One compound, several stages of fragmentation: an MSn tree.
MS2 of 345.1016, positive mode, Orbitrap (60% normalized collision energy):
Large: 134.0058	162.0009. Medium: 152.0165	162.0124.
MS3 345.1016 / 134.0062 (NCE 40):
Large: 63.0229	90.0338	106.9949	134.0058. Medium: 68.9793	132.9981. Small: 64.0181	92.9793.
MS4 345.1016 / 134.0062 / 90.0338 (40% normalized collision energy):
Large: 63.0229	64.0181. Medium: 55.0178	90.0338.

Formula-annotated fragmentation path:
C16H17N4O3S+, minus C9H13N3O3 gives C7H4NS+, minus CS gives C6H4N+
What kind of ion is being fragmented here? [M+H]+
Top-ranked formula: C16H16N4O3S
2D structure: CN1C(=O)NC2(CCN(C(=O)c3ccc4ncsc4c3)CC2)C1=O
